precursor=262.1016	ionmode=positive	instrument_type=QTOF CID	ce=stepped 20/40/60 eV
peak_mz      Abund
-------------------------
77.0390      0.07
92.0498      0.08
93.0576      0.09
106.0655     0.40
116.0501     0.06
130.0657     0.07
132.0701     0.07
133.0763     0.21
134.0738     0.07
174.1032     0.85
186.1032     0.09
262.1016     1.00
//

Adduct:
[M+H]+
MolecularFormula:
C13H15N3OS
Tentative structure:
CSCC(=O)Nc1cc(C)nn1-c1ccccc1
